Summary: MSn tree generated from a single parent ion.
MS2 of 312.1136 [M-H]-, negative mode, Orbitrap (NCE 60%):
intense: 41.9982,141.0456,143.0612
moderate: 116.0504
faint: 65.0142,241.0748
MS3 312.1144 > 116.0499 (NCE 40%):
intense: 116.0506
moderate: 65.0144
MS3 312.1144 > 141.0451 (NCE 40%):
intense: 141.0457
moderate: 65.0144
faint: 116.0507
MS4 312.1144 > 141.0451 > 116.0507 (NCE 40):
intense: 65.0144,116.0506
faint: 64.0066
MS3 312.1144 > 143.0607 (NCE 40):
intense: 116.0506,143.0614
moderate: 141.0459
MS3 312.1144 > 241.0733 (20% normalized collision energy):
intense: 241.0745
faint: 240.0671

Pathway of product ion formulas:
C20H14N3O- -(C12H8N2O)-> C8H6N-
C20H14N3O- -(C11H9NO)-> C9H5N2-
C20H14N3O- -(C11H7NO)-> C9H7N2-
1. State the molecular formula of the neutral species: C20H15N3O
2. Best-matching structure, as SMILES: O=C(NN=Cc1c[nH]c2ccccc12)c1cccc2ccccc12
